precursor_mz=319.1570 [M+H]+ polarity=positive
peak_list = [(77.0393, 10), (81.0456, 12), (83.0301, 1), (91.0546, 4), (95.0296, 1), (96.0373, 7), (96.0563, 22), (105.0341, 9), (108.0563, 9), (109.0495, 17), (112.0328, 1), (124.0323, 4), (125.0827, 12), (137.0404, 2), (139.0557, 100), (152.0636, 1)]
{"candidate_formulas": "C16H19FN4O2 (+1.6 ppm), C8H23FN6O4S (+3.7 ppm), C17H28Cl2O (-6.3 ppm), C10H24ClFN4O4 (+8.5 ppm), C11H17F3N8 (-9.8 ppm); 37 CHNOPSFCl formulas within 10 ppm", "formula": "C16H19FN4O2", "fragments": "139.0557 C8H8FO+, 125.0827 C5H9N4+, 96.0373 C6H5F+", "smiles": "COc1ccc(CC(C)C(=O)NCc2nccc(N)n2)cc1F", "instrument": "Bruker timsTOF Pro 2", "collision_energy": "60 eV", "ccs": "166.4"}
